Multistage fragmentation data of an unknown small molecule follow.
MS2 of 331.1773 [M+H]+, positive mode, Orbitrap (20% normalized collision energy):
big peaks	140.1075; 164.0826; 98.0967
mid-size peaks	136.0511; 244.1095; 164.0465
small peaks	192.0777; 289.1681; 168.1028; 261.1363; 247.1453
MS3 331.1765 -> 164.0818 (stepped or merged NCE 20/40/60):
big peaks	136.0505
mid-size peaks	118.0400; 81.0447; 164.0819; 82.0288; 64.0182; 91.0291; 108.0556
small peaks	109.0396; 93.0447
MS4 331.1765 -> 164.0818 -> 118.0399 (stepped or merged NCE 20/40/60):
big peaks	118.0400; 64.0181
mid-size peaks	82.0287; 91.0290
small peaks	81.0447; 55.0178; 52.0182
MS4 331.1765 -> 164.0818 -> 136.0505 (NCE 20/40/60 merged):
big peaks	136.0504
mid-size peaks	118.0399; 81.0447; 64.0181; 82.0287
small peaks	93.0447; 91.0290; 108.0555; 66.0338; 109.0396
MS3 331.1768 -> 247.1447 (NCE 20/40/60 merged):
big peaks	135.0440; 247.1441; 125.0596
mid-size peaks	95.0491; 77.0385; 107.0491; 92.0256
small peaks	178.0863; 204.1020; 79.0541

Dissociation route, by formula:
C17H23N4O3+ -(C9H13NO2)-> C8H10N3O+ -(C2H6O)-> C6H4N3+
C17H23N4O3+ -(C9H13NO2)-> C8H10N3O+ -(C2H4)-> C6H6N3O+
FORMULA	C17H22N4O3
SMILES	CCOc1ncccc1-c1noc(C(NC(C)=O)C2CCCC2)n1
